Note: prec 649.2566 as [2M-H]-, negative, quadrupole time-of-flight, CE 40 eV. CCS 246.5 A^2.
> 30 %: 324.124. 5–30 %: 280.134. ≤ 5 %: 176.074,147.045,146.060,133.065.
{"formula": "C19H19NO4", "groups": "carboxylic acid; amide; benzene ring", "smiles": "O=C(O)c1cccc(CCNC(=O)C2COc3ccccc3C2)c1"}
